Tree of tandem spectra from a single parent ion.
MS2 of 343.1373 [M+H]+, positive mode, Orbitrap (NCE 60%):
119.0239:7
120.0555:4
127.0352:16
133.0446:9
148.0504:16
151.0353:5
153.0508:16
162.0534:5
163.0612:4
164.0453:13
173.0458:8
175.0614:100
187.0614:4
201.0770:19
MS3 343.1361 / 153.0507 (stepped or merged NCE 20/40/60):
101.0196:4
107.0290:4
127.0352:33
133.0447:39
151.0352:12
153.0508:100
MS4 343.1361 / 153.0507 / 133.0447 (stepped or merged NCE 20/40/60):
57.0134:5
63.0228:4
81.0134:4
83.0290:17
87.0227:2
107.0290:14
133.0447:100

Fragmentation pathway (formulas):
C18H17F2N4O+, minus C9H10N4O gives C9H7F2+, minus FH gives C9H6F+
{"formula": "C18H16F2N4O", "smiles": "O=c1[nH]cnc2c(N3CCC(c4ccc(F)c(F)c4)CC3)nccc12"}
